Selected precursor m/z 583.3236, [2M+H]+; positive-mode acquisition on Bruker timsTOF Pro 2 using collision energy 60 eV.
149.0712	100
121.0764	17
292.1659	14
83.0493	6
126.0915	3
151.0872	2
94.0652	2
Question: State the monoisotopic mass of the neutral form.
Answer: 291.1583
Question: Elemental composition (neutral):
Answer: C15H21N3O3
Question: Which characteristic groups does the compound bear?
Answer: amide; morpholine; pyrazole
Question: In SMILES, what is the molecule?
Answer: Cn1ncc(C(=O)N2CCOC3(CCOC3)C2)c1C1CC1
